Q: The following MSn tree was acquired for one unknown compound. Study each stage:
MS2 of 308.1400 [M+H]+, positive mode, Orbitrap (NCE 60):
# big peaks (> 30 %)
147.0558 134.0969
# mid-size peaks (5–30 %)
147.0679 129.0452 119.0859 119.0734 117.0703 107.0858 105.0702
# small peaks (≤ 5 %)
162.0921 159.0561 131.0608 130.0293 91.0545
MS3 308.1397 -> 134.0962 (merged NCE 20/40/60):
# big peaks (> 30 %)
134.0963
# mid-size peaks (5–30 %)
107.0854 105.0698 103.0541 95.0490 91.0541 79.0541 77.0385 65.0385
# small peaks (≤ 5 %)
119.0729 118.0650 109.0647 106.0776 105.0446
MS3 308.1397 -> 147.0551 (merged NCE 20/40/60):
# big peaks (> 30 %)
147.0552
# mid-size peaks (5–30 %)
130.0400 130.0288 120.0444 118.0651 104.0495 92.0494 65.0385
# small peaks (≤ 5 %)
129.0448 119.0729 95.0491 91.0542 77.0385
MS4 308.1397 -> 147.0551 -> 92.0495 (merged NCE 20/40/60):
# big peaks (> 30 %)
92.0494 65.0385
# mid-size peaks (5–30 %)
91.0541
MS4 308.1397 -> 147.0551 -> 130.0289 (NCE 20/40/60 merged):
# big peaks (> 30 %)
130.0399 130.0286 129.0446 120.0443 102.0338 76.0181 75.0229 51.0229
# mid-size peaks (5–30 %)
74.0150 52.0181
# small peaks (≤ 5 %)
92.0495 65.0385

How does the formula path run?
C18H18N3O2+ -(C9H6N2O2)-> C9H12N+
C18H18N3O2+ -(C10H11NO)-> C8H7N2O+ -(C2HNO)-> C6H6N+
C18H18N3O2+ -(C10H11NO)-> C8H7N2O+ -(H3N)-> C8H4NO+
{"formula": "C18H17N3O2", "smiles": "Cc1cc(C)cc(NC(=O)Cn2cnc3ccccc3c2=O)c1"}
